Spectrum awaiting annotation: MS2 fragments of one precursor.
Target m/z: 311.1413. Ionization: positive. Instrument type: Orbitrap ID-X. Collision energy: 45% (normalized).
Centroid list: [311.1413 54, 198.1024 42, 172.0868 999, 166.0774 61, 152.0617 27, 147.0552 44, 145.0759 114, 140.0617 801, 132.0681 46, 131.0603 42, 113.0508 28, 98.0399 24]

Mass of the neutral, [M+H]+ basis: 311.1413 - 1.0073 = 310.1340 Da
How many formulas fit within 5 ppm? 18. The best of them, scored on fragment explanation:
C9H23N6O2PS -0.2 ppm, 90%
C16H15FN6 -0.6 ppm, 98%
C18H18F4 -1.4 ppm, 87%
C8H19FN8O2S +1.5 ppm, 92%
C13H16F2N6O -4.3 ppm, 100%
Tie-break: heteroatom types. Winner C16H15FN6 (-0.6 ppm, RDBE 12); runner-up C13H16F2N6O needs more element kinds.
Working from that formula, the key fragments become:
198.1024 C12H12N3+, loss of C4H4FN3
172.0868 C10H10N3+, loss of C6H6FN3
166.0774 C8H9FN3+, loss of C8H7N3
140.0617 C6H7FN3+, loss of C10H9N3
131.0603 C8H7N2+, loss of C8H9FN4
For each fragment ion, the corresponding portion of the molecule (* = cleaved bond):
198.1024 *CCN(CC*)c1cnc2ccccc2n1
166.0774 *CCN(CC*)c1ncc(F)cn1
131.0603 *c1cnc2ccccc2n1
Correct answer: Fc1cnc(N2CCN(c3cnc4ccccc4n3)CC2)nc1 with formula C16H15FN6
